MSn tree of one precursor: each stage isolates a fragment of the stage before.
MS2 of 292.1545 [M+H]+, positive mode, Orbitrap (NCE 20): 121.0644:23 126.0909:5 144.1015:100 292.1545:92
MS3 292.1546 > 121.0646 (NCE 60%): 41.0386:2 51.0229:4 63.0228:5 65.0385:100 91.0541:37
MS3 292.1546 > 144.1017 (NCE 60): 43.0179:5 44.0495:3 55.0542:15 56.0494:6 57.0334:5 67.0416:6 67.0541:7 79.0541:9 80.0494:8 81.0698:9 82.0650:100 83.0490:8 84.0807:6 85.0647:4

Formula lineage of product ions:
C16H22NO4+ -(C8H13NO3)-> C8H9O+
C16H22NO4+ -(C9H8O2)-> C7H14NO2+
{"formula": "C16H21NO4", "smiles": "COc1ccccc1CC(=O)N1CCC(CC(=O)O)CC1"}
